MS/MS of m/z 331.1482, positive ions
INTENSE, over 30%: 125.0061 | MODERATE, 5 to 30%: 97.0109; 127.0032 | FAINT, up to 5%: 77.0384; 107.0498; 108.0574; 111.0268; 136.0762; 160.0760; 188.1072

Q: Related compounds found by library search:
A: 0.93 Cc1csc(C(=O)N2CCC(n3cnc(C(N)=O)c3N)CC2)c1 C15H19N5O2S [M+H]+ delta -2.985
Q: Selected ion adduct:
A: [M+H]+
Q: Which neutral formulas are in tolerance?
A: C18H22N2O2S (+2.2 ppm), C15H20F6O (-2.8 ppm), C13H23ClN6S (+4.8 ppm), C12H25Cl2FN4O (+6.0 ppm), C11H19FN8OS (+6.9 ppm); 59 CHNOPSFCl formulas within 10 ppm
Q: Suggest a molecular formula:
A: C18H22N2O2S
Q: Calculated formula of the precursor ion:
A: C18H23N2O2S+
Q: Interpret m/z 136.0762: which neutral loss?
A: C10H13NOS
Q: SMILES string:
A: COc1cccc(N2CCC(CNC(=O)c3ccc(C)s3)C2)c1
Q: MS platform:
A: Bruker timsTOF Pro 2
Q: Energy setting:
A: 60 eV
Q: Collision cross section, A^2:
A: 179.4
